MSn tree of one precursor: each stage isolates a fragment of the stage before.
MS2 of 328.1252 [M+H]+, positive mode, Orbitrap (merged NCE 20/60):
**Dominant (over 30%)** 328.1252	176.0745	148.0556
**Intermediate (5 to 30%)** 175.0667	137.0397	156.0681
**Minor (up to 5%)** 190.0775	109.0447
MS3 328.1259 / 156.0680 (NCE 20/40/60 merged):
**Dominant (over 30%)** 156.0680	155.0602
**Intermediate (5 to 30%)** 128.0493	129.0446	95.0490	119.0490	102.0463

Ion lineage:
C18H16F2N3O+, minus C8H8F2NO gives C10H8N2+
What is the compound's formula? C18H15F2N3O. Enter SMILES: O=C(NCc1ccc(-n2ccnc2)c(F)c1)c1cc(F)ccc1C.
